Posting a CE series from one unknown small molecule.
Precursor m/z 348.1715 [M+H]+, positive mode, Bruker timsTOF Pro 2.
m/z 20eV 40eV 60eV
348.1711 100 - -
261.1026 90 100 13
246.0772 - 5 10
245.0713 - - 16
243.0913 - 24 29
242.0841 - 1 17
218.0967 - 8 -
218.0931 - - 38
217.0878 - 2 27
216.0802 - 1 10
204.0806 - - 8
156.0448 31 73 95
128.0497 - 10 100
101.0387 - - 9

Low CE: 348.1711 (C21H22N3O2+) most intense. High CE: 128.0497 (C9H6N+) most intense.
{"fragments": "261.1026 C17H13N2O+; 246.0772 C16H10N2O+; 245.0713 C16H9N2O+; 243.0913 C17H11N2+; 242.0841 C17H10N2+; 156.0448 C10H6NO+; 128.0497 C9H6N+", "formula": "C21H21N3O2", "smiles": "O=C(Nc1cccc(CN2CCOCC2)c1)c1cccc2cccnc12"}
